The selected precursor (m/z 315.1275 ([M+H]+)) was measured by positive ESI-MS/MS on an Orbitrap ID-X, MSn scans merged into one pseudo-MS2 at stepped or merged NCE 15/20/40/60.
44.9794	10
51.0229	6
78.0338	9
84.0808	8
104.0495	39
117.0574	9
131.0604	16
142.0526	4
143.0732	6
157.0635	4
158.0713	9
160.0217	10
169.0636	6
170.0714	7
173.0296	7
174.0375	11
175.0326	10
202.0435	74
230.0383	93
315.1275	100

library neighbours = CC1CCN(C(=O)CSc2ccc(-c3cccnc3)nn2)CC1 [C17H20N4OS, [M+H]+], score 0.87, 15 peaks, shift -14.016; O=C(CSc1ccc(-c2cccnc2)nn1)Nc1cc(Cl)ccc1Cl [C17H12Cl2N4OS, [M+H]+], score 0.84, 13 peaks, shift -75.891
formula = C16H18N4OS
smiles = O=C(CSc1ccc(-c2ccncc2)nn1)N1CCCCC1
